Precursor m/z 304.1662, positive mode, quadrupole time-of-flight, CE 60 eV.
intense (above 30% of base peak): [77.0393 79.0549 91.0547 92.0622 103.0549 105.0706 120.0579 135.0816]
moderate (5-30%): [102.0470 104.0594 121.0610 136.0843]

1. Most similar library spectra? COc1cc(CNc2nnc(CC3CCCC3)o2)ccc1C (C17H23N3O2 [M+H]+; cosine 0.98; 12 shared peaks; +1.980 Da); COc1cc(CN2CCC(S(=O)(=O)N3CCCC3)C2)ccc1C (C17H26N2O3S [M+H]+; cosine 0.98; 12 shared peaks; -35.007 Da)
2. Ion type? [M+H]+
3. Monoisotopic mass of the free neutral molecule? 303.1583
4. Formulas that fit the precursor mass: C16H21N3O3 (+2.1 ppm), C11H22ClN7O (+4.9 ppm), C14H18FN7 (-6.1 ppm), C11H21F4N3O2 (+6.4 ppm); 20 CHNOPSFCl formulas within 10 ppm
5. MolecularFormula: C16H21N3O3
6. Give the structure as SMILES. Cc1nnc(C2CN(Cc3ccc(C)c(OC)c3)CCO2)o1
